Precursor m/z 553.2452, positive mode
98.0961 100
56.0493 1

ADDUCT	[M+H]+
FORMULA	C32H32N4O5
PRECURSOR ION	C32H33N4O5+
FRAGMENTS	98.0961 C6H12N+
SMILES	Cc1ccc(NC(=O)c2ccc3c(c2)OCCO3)cc1NC(=O)c1ccc2nc(OCCN3CCCC3)ccc2c1
INSTRUMENT	Orbitrap ID-X
COLLISION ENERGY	NCE 30%
